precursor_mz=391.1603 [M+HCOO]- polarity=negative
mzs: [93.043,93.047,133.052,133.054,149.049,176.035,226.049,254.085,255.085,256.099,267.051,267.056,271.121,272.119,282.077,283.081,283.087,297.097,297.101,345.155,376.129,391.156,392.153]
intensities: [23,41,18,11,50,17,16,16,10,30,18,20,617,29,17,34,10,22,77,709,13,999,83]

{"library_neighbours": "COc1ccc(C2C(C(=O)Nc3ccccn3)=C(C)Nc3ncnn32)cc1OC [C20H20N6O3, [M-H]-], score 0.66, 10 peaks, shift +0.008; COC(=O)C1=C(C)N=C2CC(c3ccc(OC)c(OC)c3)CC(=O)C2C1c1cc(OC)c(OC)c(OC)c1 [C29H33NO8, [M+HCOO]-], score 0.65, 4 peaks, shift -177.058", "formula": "C15H21F3N4O2", "fragments": "345.155 C15H20F3N4O2-", "smiles": "O=C(NCc1ccc(OCC(F)(F)F)nc1)NCC1CCNCC1", "name": "1-[(piperidin-4-yl)methyl]-3-{[6-(2,2,2-trifluoroethoxy)pyridin-3-yl]methyl}urea", "instrument": "Bruker timsTOF Pro 2", "collision_energy": "20 eV", "ccs": "196.6"}
